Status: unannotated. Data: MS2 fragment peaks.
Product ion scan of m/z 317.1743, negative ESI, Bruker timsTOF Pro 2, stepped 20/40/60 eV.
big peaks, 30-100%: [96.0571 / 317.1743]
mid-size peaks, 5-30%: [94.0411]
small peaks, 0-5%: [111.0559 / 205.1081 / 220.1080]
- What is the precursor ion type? [M-H]-
- Calc. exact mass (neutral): 318.1804
- Parent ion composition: C15H21N6O2-
- Assign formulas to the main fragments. 220.1080 C11H14N3O2-, 96.0571 C4H6N3-, 94.0411 C4H4N3-
- Suggest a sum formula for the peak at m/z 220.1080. C11H14N3O2-
- Lost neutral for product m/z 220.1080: C4H7N3
- Empirical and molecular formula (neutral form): C15H22N6O2
- From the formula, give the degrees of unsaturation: 8
- Functional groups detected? amide; pyrazole
- Output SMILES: CCn1cc(OC2CCCC2NC(=O)Cc2cnnn2C)cn1
- What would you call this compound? N-[(1S,2R)-2-[(1-ethyl-1H-pyrazol-4-yl)oxy]cyclopentyl]-2-(1-methyl-1H-1,2,3-triazol-5-yl)acetamide
